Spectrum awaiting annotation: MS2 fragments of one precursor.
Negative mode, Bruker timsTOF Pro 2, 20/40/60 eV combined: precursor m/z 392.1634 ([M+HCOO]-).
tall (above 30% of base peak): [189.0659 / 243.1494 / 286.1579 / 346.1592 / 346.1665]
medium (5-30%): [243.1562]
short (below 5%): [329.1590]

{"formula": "C18H25N3O2S", "groups": "amide, urea, thioether, benzene ring", "smiles": "NC(=O)NC(Cc1ccccc1)C(=O)N1CCSC2CCCCC21"}
